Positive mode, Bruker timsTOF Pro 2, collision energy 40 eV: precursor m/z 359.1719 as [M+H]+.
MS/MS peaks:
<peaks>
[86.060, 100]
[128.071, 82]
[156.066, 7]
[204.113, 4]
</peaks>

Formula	C18H22N4O4
Groups	amide, aniline nitrogen, benzene ring, piperazine, morpholine
Smiles	CC(=O)N1CCOCC1C(=O)N1CCN(c2nc3ccccc3o2)CC1
